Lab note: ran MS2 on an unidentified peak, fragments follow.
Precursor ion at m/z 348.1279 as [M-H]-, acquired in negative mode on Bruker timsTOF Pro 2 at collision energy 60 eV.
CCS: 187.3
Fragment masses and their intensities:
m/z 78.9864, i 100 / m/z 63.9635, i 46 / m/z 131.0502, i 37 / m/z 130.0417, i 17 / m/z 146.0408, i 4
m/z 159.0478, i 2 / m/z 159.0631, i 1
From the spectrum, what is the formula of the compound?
C18H23NO4S
Contained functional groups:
amide, benzene ring, furan
Give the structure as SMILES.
Cc1cccc2oc(C(=O)NCC3(S(C)(=O)=O)CCCCC3)cc12
Which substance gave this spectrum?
N-[(1-methanesulfonylcyclohexyl)methyl]-4-methyl-1-benzofuran-2-carboxamide
